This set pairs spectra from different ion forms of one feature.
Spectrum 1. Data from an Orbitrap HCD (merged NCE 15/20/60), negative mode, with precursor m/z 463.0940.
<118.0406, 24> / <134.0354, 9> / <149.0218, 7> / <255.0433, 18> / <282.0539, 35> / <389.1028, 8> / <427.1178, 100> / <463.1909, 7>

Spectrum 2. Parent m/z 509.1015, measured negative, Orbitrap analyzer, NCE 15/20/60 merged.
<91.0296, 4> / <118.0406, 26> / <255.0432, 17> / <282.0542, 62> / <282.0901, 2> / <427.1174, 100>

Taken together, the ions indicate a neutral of 464.1013 from 463.0940 as [M-H]-; 464.1033 from 509.1015 as [M+HCOO]-.
1. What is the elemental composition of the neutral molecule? C22H18Cl2N8
2. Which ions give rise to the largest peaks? from the [M+HCOO]- precursor, 427.1174 C22H16ClN8-, 118.0406 C6H4N3-, 91.0296 C5H3N2-
3. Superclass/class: Diazines / Pyrimidines and pyrimidine derivatives
4. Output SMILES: Cc1cnc(-c2cnc(NCCNc3ccc(C#N)cn3)nc2-c2ccc(Cl)cc2Cl)[nH]1
